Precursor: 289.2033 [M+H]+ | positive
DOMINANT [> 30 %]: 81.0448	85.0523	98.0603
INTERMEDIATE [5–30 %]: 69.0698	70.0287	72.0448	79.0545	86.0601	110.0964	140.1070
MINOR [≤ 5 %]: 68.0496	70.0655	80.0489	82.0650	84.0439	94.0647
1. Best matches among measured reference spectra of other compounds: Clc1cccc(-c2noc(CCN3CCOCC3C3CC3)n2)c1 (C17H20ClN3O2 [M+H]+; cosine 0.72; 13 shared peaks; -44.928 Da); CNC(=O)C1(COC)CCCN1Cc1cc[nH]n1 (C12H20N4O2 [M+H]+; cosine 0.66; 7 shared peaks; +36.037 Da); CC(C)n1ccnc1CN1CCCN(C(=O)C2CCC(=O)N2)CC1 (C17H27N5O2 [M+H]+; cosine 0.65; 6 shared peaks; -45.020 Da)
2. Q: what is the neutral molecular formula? C16H24N4O
3. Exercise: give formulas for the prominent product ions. 110.0964 C7H12N+, 98.0603 C5H8NO+, 86.0601 C4H8NO+
4. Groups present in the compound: tertiary amine, morpholine
5. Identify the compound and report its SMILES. C1CN(Cc2nnc(C3CC3)n2C2CC2)C(C2CC2)CO1
6. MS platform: Bruker timsTOF Pro 2
7. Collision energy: 60 eV
8. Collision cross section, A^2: 169.8
